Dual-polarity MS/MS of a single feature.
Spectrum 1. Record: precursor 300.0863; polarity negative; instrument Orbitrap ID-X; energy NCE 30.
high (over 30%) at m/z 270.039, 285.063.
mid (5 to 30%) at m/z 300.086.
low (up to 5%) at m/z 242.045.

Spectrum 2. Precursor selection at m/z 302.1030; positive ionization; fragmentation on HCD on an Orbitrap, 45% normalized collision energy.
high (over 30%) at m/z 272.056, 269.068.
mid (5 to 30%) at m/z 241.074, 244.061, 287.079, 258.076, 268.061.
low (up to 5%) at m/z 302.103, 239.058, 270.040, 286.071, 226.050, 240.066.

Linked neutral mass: 301.0936 from 300.0863 as [M-H]-, 301.0957 from 302.1030 as [M+H]+
1. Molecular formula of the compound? C16H15NO5
2. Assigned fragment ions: from the [M+H]+ precursor, 287.079 C15H13NO5+; 272.056 C14H10NO5+; 269.068 C15H11NO4+; 244.061 C13H10NO4+; 241.074 C14H11NO3+
3. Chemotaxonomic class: Organoheterocyclic compounds > Quinolines and derivatives > Benzoquinolines
4. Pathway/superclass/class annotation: Alkaloids; Anthranilic acid alkaloids
5. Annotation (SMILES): COc1cc2c(c(O)c1OC)c(=O)c1cccc(O)c1n2C
6. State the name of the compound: 1,5-dihydroxy-2,3-dimethoxy-10-methyl-9-acridone
7. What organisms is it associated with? Pleiospermium alatum, Glycosmis angustifolia, Glycosmis pentaphylla
